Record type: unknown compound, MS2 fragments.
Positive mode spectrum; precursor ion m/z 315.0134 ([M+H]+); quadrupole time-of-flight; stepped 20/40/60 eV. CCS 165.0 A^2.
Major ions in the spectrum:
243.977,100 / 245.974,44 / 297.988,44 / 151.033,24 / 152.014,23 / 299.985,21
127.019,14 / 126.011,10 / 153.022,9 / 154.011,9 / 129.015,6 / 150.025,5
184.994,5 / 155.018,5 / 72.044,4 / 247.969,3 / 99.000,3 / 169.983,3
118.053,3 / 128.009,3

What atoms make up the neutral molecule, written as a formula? C11H11ClN4OS2. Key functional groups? amide, aniline nitrogen, thioether, benzene ring, aryl chloride. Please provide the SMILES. NC(=O)CCSc1nnc(Nc2ccccc2Cl)s1.
